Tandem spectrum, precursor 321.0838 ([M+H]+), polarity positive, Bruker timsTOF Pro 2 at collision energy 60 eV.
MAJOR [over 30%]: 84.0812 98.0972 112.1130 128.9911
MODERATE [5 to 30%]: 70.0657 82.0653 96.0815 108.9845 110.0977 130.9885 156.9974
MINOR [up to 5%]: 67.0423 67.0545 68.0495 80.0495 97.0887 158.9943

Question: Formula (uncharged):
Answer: C13H18ClFN2O2S
Question: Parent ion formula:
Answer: C13H19ClFN2O2S+
Question: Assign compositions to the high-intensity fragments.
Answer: 112.1130 C7H14N+, 98.0972 C6H12N+, 84.0812 C5H10N+
Question: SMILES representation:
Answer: CCN1CCCC1CNS(=O)(=O)c1cc(F)ccc1Cl
Question: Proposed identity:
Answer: 2-chloro-N-[(1-ethylpyrrolidin-2-yl)methyl]-5-fluorobenzene-1-sulfonamide
